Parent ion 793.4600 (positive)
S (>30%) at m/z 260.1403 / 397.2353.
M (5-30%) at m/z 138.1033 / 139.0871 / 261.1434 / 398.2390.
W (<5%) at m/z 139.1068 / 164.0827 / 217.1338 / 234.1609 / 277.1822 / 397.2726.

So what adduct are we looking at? [2M+H]+. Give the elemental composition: C21H28N6O2. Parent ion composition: C42H57N12O4+. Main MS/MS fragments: 397.2353 C21H29N6O2+; 260.1403 C14H18N3O2+; 234.1609 C13H20N3O+; 217.1338 C13H17N2O+; 139.0871 C7H11N2O+; 138.1033 C7H12N3+. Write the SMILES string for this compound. O=C(CN1CCC(NC(=O)NC2CCc3[nH]cnc3C2)CC1)Nc1ccccc1. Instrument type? Bruker timsTOF Pro 2. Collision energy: 20/40/60 eV combined. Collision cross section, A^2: 279.3.
